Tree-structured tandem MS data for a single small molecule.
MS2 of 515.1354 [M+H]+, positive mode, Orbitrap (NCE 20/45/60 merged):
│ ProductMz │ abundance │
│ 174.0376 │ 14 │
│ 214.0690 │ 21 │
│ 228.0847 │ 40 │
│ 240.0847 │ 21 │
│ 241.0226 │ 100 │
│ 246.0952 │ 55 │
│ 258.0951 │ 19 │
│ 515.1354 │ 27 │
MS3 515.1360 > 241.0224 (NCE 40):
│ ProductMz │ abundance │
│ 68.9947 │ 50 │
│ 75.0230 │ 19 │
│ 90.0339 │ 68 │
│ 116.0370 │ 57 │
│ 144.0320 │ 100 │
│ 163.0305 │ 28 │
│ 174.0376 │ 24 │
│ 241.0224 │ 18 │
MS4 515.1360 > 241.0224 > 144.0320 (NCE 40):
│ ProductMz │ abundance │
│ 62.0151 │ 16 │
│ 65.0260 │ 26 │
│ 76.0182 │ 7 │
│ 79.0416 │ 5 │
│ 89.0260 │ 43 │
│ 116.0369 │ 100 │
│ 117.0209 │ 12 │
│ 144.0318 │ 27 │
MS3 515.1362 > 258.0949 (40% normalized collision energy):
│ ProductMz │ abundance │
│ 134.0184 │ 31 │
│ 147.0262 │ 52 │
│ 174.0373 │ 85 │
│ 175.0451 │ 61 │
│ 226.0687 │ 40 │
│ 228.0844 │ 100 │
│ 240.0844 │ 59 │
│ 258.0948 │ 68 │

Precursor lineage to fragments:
C25H22F3N4O3S+ -(C15H18N2OS)-> C10H4F3N2O2+ -(C2F3O)-> C8H4N2O+
C25H22F3N4O3S+ -(C10H6F3N3O2)-> C15H16NOS+
{"formula": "C25H21F3N4O3S", "class": "Organoheterocyclic compounds > Azoles > Oxadiazoles", "smiles": "O=C(NCC1(c2nc(-c3ccccc3)cs2)CCOCC1)c1cccc(-c2noc(C(F)(F)F)n2)c1"}
